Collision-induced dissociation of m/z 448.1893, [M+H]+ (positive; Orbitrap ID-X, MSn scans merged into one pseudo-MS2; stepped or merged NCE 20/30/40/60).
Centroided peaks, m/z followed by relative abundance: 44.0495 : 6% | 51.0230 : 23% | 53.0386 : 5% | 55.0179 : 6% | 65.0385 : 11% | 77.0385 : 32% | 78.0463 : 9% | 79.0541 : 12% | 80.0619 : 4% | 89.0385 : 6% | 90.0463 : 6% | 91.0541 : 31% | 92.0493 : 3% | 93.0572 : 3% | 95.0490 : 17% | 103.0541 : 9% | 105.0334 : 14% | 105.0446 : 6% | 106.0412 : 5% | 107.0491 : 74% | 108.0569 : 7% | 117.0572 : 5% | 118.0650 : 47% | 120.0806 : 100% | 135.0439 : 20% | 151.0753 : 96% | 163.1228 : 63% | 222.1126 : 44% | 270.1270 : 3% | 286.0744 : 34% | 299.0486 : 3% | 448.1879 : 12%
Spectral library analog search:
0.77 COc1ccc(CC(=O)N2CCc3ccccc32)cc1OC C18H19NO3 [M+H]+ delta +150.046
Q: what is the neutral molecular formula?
C22H29N3O5S
Peak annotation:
286.0744 C12H16NO5S+; 222.1126 C12H16NO3+; 163.1228 C10H15N2+; 151.0753 C9H11O2+; 120.0806 C8H10N+; 118.0650 C8H8N+; 107.0491 C7H7O+; 77.0385 C6H5+
What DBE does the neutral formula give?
10
Groups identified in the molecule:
amide; methoxy; aniline nitrogen; sulfonamide; benzene ring; piperazine
Structure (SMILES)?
COc1ccc(CC(=O)NCCS(=O)(=O)N2CCN(c3ccccc3)CC2)cc1OC
